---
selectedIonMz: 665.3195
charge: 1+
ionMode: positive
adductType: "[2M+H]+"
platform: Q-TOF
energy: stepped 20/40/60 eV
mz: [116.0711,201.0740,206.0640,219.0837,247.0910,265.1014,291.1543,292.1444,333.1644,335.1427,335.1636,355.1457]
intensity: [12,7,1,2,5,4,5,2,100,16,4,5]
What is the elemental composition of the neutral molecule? C18H24N2O2S. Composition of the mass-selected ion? C36H49N4O4S2+. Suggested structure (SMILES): c1(SC2CCCC2)ccc(C)cc1C(=O)NC1CN(C(C)=O)C1. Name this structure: N-(1-acetylazetidin-3-yl)-2-(cyclopentylsulfanyl)-5-methylbenzamide.
